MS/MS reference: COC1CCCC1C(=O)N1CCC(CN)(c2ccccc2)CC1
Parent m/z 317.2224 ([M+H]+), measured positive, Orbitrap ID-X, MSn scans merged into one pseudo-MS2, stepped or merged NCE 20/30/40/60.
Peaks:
Dominant [above 30% of base peak]: [67.0540 [C5H7+] 174.1278 [C12H16N+] 285.1964 [C18H25N2O+] 317.2226 [C19H29N2O2+]]
Intermediate [5-30%]: [129.0698 [C10H9+] 157.1012 [C12H13+] 217.1338 [C13H17N2O+] 268.1697 [C18H22NO+]]
